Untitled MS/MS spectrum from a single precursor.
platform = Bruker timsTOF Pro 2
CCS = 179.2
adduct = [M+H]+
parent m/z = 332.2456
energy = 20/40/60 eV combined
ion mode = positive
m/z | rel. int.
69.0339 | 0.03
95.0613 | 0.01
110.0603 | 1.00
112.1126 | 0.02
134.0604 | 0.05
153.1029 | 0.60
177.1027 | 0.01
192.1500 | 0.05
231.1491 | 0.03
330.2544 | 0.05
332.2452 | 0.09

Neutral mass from [M+H]+: 332.2456 - 1.0073 = 331.2383 Da.
Mass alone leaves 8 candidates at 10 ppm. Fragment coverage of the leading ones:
C15H30FN5O2 -0.1 ppm, 90%
C16H34N3O2P -1.6 ppm, 90%
C18H29N5O +3.4 ppm, 98%
C15H33N5OS -6.8 ppm, 90%
C17H33NO5 +7.4 ppm, 4%
Best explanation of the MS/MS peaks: C18H29N5O (+3.4 ppm, RDBE 7).
Explained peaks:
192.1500 C11H18N3+, loss of C7H12N2O
153.1029 C8H13N2O+, loss of C10H17N3
134.0604 C8H8NO+, loss of C10H22N4
110.0603 C6H8NO+, loss of C12H22N4
Assign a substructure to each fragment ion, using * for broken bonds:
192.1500 *CC1CCCN(C)C1c1cnn(C)c1
153.1029 *CN(C)Cc1nc(C)c(C)o1
110.0603 *Cc1nc(C)c(C)o1
The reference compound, n1c(CN(C)CC2CCCN(C)C2c2cnn(C)c2)oc(C)c1C, has the formula C18H29N5O.
